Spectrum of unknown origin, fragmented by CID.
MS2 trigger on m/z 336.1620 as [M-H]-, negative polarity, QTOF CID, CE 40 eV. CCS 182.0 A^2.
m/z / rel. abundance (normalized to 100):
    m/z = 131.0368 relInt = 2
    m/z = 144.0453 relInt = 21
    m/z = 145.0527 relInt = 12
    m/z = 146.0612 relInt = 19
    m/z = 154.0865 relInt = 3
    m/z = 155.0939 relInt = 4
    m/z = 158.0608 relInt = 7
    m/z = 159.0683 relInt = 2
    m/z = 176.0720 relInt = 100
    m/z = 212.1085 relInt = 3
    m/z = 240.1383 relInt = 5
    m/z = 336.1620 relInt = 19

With [M-H]- as the ion type, we get M = 336.1620 + 1.0073 = 337.1693.
Elemental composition C18H24FNO4 (+1.0 ppm, RDBE 7), picked from 34 formulas within 10 ppm.
Product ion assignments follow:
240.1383 C16H18NO-, loss of C2H5FO3
176.0720 C10H10NO2-, loss of C8H13FO2
158.0608 C10H8NO-, loss of C8H15FO3
155.0939 C8H13NO2-, loss of C10H10FO2
146.0612 C9H8NO-, loss of C9H15FO3
144.0453 C9H6NO-, loss of C9H17FO3
Fragment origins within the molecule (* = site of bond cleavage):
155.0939 *N1CCC(CCC(=O)O)CC1
Record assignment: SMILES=COC(C)(C(=O)N1CCC(CCC(=O)O)CC1)c1ccccc1F; formula=C18H24FNO4
